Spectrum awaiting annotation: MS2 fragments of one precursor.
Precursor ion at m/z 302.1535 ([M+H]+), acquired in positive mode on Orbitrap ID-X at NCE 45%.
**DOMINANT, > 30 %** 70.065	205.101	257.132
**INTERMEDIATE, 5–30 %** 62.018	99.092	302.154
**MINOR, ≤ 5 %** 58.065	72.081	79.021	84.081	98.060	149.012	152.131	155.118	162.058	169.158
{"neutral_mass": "301.1460", "precursor_ion": "C13H24N3O3S+", "fragments": "257.132 C12H21N2O2S+, 205.101 C8H17N2O2S+, 70.065 C4H8N+", "neutral_losses": "CH3NO (formamide (or NH3 + CO)) to 257.132", "diagnostic_ions": "84.081 = tetrahydropyridinium (piperidine type)", "formula": "C13H23N3O3S", "rdbe": "4", "groups": "lactam; tertiary amine; sulfonamide", "smiles": "O=C1NCCCC1N1CCCN(S(=O)(=O)C2CC2)CC1"}
